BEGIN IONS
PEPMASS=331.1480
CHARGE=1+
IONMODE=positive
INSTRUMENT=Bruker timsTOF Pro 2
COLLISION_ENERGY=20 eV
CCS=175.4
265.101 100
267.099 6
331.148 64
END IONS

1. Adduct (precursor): [M+H]+
2. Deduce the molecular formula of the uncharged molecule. C18H22N2O2S
3. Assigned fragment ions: 265.101 C13H17N2O2S+
4. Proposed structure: CC(c1nc(C(C)(C)C)cs1)N1C(=O)C2C3C=CC(C3)C2C1=O
